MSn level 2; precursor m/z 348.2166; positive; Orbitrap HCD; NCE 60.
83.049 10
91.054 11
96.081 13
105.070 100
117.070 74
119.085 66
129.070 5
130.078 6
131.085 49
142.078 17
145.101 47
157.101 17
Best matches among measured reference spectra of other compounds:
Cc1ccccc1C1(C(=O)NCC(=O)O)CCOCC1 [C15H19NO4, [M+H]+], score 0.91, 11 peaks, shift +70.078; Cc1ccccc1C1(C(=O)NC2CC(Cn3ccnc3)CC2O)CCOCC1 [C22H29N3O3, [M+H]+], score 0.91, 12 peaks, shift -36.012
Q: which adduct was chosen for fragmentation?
[M+H]+
Which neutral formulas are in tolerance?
C20H29NO4 (-1.0 ppm), C15H30ClN5O2 (+1.5 ppm), C14H30N5O3P (+2.0 ppm), C17H30FNO5 (-4.3 ppm); 13 CHNOPSFCl formulas within 5 ppm
Suggest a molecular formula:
C20H29NO4
Structure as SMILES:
N1(C(=O)C2(c3ccc(C)cc3)CCOCC2)CCC(O)(COC)CC1
